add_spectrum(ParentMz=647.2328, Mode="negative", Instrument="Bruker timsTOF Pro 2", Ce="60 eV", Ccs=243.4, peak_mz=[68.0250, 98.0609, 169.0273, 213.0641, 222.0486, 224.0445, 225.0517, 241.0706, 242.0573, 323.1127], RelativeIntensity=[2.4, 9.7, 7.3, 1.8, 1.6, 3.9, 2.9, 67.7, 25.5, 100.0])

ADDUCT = [2M-H]-
FORMULA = C15H15F3N4O
SMILES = O=C(CC1CC1)NC(c1cccc(C(F)(F)F)c1)c1nnc[nH]1
